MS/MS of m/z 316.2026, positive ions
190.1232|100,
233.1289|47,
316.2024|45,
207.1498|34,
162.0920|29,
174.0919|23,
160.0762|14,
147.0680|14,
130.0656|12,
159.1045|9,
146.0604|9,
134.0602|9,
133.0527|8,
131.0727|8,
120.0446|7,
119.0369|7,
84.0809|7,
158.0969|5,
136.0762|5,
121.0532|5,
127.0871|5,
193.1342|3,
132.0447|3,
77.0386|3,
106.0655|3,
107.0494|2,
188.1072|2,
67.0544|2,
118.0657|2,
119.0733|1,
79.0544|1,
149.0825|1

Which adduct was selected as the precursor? [M+H]+. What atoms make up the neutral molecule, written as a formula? C18H25N3O2. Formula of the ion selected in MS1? C18H26N3O2+. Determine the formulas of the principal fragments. 233.1289 C13H17N2O2+; 207.1498 C12H19N2O+; 190.1232 C12H16NO+. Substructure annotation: methoxy; aniline nitrogen; urea; benzene ring; piperidine. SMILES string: C1=CCC(NC(=O)NC2CCCN(c3ccccc3OC)C2)C1. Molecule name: 3-(cyclopent-3-en-1-yl)-1-[1-(2-methoxyphenyl)piperidin-3-yl]urea. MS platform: Bruker timsTOF Pro 2. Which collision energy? 20/40/60 eV combined. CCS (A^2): 177.2.
